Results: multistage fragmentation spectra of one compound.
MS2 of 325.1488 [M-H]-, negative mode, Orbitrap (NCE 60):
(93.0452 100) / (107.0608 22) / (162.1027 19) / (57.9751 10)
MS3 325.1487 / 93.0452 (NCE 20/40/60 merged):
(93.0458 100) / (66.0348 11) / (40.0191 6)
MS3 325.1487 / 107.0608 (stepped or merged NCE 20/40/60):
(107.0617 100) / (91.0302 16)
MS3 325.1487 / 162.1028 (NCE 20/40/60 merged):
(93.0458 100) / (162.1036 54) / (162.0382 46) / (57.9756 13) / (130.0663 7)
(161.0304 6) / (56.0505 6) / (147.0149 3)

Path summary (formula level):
C18H21N4S-, minus C13H16N2S gives C5H5N2-
C18H21N4S-, minus C12H14N2S gives C6H7N2-
C18H21N4S-, minus C9H9NS gives C9H12N3-
So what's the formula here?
C18H22N4S
Translate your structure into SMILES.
Cc1ccc(NC(=S)N2CCN(c3ccccn3)CC2)c(C)c1
Q: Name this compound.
N-(2,4-dimethylphenyl)-4-pyridin-2-ylpiperazine-1-carbothioamide
